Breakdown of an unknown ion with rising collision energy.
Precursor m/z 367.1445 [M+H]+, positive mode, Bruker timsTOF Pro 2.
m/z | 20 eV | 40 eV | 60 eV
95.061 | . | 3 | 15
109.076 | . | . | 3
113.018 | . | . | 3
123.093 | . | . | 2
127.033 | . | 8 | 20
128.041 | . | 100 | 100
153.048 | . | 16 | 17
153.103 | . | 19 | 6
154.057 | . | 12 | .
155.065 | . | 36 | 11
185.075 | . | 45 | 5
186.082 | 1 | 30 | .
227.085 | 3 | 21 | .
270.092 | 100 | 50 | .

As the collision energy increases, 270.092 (C11H16N3O3S+) gives way to 128.041 (C5H8N2S+) as the dominant ion.
Question: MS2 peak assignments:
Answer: 270.092 C11H16N3O3S+, 227.085 C10H15N2O2S+, 186.082 C8H14N2OS+, 185.075 C8H13N2OS+, 155.065 C7H11N2S+, 154.057 C7H10N2S+, 153.103 C8H13N2O+, 153.048 C7H9N2S+
Question: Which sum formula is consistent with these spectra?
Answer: C16H22N4O4S
Question: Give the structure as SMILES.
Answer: COCCn1c(SCC(=O)NC(=O)NCc2ccco2)nc(C)c1C
